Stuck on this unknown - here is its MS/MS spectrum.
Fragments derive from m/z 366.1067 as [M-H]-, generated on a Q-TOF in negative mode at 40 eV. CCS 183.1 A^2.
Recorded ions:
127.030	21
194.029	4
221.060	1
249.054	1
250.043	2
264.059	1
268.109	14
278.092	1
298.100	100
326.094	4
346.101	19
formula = C17H16F3N3O3
smiles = CCN(Cc1ccoc1)C(=O)c1ccc2[nH]c(=O)n(CC(F)(F)F)c2c1
